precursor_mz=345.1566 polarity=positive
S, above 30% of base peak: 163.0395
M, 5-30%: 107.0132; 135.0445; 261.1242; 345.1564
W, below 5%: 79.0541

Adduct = [M+H]+
Formula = C17H20N4O4
Fragments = 261.1242 C14H17N2O3+; 163.0395 C9H7O3+; 135.0445 C8H7O2+; 107.0132 C6H3O2+
Groups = amide, tertiary amine, benzene ring, piperazine
Smiles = n1oc(C)nc1CN1CCN(C(=O)c2ccc3c(c2)OCCO3)CC1
Name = 1-(2,3-dihydro-1,4-benzodioxine-6-carbonyl)-4-[(5-methyl-1,2,4-oxadiazol-3-yl)methyl]piperazine
Instrument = Bruker timsTOF Pro 2
Collision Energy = stepped 20/40/60 eV
Ccs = 187.5
